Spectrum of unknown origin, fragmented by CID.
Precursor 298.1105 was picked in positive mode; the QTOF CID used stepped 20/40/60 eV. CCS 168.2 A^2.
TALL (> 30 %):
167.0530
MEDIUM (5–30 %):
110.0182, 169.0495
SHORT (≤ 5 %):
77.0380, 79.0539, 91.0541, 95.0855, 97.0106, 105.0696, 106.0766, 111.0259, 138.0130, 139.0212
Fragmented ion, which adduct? [M+H]+
Computed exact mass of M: 297.1035
Q: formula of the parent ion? C14H20NO4S+
Annotate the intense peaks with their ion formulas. 167.0530 C9H11OS+, 138.0130 C7H6OS+, 110.0182 C6H6S+
Fragment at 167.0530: C9H11OS+
Assign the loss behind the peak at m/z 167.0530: C5H9NO3
Assigned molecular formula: C14H19NO4S
RDBE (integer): 6
Groups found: carboxylic acid, amide, morpholine, thiophene
Any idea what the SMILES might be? CCCc1cc(C(=O)N2CCOCC2C(=O)O)sc1C
